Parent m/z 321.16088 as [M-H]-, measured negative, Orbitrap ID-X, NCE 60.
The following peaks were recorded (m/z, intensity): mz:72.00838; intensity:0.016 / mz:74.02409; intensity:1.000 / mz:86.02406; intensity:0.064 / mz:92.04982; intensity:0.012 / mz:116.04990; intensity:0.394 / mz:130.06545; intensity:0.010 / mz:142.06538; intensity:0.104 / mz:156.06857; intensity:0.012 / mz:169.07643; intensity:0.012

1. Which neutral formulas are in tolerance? C20H22N2O2 (+0.1 ppm), C17H26ClF3 (+2.0 ppm), C15H25F3N2S (-2.8 ppm), C17H23FN2O3 (-3.5 ppm); 14 CHNOPSFCl formulas within 5 ppm
2. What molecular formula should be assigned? C20H22N2O2
3. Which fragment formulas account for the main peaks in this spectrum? 116.04990 C8H6N-; 86.02406 C3H4NO2-; 74.02409 C2H4NO2-
4. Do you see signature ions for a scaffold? 74.02409 = glycinate
5. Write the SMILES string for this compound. CC(CNC(Cc1c[nH]c2ccccc12)C(=O)O)c1ccccc1
6. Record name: N-(2-phenylpropyl)tryptophan
